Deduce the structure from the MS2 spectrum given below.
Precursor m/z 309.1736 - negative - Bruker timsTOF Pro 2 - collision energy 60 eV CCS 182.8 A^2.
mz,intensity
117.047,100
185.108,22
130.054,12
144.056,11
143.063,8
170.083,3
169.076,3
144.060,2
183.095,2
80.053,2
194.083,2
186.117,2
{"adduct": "[M-H]-", "neutral_mass": "310.1794", "formula": "C18H22N4O", "groups": "amide, benzene ring, imidazole", "smiles": "CC(C)CC(NC(=O)c1cccn1C)c1nc2ccccc2[nH]1"}
